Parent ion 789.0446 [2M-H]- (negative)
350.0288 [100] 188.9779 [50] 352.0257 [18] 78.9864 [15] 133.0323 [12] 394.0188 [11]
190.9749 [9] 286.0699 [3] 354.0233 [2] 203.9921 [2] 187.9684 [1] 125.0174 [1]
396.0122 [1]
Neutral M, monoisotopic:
395.0264
Deduce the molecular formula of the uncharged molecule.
C14H18ClNO6S2
Connectivity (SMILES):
Cc1c(Cl)cc(S(=O)(=O)N2CCC(CS(C)(=O)=O)C2)cc1C(=O)O
Which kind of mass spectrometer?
Bruker timsTOF Pro 2
CE:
60 eV
CCS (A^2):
252.3
